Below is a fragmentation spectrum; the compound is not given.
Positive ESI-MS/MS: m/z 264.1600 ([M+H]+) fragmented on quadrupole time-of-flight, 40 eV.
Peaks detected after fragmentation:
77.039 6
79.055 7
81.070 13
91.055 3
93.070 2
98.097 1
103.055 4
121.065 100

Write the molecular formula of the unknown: C15H21NO3. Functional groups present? amide, phenol, alcohol, benzene ring. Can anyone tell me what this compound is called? 2-(3-hydroxy-4-methylphenyl)-N-[(1r,4r)-4-hydroxycyclohexyl]acetamide. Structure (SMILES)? Cc1ccc(CC(=O)NC2CCC(O)CC2)cc1O.
